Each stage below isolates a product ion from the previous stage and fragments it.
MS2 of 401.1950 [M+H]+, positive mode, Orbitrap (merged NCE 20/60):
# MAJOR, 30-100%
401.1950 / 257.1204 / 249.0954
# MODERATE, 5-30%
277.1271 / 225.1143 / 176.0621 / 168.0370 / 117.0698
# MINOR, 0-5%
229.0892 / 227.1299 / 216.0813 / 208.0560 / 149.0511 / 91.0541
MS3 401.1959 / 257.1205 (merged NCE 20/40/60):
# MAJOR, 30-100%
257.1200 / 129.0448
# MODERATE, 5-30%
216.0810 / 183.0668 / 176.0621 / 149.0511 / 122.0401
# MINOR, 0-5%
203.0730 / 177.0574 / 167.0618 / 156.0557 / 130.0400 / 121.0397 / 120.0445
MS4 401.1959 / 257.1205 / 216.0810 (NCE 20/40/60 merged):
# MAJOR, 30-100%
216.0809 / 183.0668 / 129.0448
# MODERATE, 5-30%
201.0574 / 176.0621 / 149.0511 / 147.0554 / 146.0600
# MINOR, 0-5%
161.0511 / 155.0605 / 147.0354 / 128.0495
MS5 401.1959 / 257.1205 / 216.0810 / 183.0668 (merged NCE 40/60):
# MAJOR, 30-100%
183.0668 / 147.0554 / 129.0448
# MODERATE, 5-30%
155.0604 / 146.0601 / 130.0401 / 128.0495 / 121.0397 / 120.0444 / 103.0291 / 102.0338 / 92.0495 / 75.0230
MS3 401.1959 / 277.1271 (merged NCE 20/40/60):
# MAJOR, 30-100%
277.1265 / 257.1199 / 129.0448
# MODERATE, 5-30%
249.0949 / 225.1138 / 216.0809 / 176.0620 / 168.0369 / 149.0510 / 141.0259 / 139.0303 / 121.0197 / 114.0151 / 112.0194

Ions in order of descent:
C22H24F3N4+, minus C8H10F2 gives C14H14FN4+, minus C3H5 gives C11H9FN4+, minus CH2F gives C10H7N4+
C22H24F3N4+, minus C8H9F gives C14H15F2N4+
Empirical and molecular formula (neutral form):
C22H23F3N4
Structure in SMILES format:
FC(F)(F)c1c(N2CCC(c3ccccc3)CC2)ccn2c(CC3CC3)nnc12
